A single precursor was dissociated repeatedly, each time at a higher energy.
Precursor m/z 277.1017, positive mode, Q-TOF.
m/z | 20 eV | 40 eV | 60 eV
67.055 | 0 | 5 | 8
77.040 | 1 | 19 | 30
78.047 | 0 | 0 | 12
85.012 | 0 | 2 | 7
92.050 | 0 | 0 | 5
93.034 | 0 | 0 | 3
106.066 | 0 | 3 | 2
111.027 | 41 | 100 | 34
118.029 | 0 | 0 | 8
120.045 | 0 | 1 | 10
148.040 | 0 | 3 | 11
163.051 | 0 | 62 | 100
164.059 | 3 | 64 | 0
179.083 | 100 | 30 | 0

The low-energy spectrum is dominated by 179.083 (C9H11N2O2+), the high-energy spectrum by 163.051 (C8H7N2O2+).
Q: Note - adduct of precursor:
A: [M+H]+
Q: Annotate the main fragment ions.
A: 179.083 C9H11N2O2+; 164.059 C8H8N2O2+; 163.051 C8H7N2O2+; 148.040 C8H6NO2+; 111.027 C6H7S+; 78.047 C6H6+; 77.040 C6H5+
Q: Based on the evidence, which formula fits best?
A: C14H16N2O2S
Q: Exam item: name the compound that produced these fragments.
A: 4-methoxy-3-{[2-(thiophen-2-yl)ethyl]amino}benzamide
Q: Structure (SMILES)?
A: COc1ccc(C(N)=O)cc1NCCc1cccs1
